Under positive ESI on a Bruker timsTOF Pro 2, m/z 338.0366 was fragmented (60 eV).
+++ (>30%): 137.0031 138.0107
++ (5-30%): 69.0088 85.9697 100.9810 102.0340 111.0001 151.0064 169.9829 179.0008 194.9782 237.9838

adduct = [M+H]+
candidate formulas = C14H12ClN3O3S (+1.6 ppm), C9H18ClFNO5PS (-6.7 ppm), C10H13F5NO2PS (-9.4 ppm); 106 CHNOPSFCl formulas within 10 ppm
formula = C14H12ClN3O3S
smiles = c1ccc(-c2nnc(NC(=O)C3(C(=O)O)CCC3)s2)c(Cl)c1
name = 1-{[5-(2-chlorophenyl)-1,3,4-thiadiazol-2-yl]carbamoyl}cyclobutane-1-carboxylic acid
